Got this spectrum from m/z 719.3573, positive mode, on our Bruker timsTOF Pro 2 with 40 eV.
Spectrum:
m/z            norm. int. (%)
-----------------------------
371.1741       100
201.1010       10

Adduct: [2M+Na]+
Formula: C22H24N2O2
Smiles: NC(=O)CCN(Cc1ccccc1)C(=O)C1CC12CCc1ccccc12
